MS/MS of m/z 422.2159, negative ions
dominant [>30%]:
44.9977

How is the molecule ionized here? [M+HCOO]-. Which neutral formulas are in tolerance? C19H30F3NO3 (-0.2 ppm), C17H27N7O3 (+0.4 ppm), C14H31ClF3N5O (+2.1 ppm); 17 CHNOPSFCl formulas within 5 ppm. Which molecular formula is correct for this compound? C17H27N7O3. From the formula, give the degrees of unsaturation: 8. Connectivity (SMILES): OC(Cn1cnc2c(N(C)CCNC(=O)N(C)C)ncnc21)C1CCCO1. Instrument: Orbitrap ID-X. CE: 60% (normalized).
